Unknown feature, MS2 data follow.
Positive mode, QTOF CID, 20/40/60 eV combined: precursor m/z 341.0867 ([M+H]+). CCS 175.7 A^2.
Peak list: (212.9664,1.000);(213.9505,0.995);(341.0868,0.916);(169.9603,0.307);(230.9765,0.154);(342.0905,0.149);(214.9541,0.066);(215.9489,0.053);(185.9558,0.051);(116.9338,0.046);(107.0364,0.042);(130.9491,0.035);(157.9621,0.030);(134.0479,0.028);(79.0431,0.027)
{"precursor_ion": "C15H22BrN2O2+", "formula": "C15H21BrN2O2", "rdbe": "6", "groups": "amide; pyridine; aryl bromide", "smiles": "Cn1cc(Br)c(=O)c(C(=O)NCC(C)(C)C2CCC2)c1", "name": "5-bromo-N-(2-cyclobutyl-2-methylpropyl)-1-methyl-4-oxo-1,4-dihydropyridine-3-carboxamide"}
